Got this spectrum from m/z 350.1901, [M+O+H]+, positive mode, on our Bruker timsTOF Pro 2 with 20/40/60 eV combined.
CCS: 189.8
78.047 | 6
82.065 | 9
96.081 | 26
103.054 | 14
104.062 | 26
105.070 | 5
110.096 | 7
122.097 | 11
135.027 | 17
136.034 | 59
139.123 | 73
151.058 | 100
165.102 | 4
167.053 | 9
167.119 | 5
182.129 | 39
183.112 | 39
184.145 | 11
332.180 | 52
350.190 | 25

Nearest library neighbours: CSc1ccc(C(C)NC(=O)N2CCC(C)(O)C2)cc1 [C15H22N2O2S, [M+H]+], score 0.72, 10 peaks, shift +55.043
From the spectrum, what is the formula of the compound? C18H27N3OS
What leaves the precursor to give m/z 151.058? C9H17N3O2
Please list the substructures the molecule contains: tertiary amine, urea, thioether, benzene ring, piperidine, pyrrolidine
Molecular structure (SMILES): N1(C(=O)NC(C)c2ccc(SC)cc2)CCC2CCN(C)CC21
